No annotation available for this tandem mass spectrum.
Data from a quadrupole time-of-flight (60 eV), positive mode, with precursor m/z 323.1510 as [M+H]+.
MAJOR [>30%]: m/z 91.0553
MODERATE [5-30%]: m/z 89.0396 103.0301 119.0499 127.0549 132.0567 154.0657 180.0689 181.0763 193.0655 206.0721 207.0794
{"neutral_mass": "322.1430", "precursor_ion": "C18H19N4O2+", "fragments": "206.0721 C13H8N3+, 181.0763 C12H9N2+, 180.0689 C12H8N2+, 154.0657 C11H8N+, 132.0567 C7H6N3+, 119.0499 C8H7O+, 103.0301 C6H3N2+, 91.0553 C7H7+", "diagnostic_ions": "91.0553 = benzyl/tropylium", "formula": "C18H18N4O2", "rdbe": "12", "groups": "amide; aniline nitrogen; nitrile; benzene ring; pyridine; morpholine", "smiles": "N#Cc1cccnc1NCc1cccc(C(=O)N2CCOCC2)c1"}
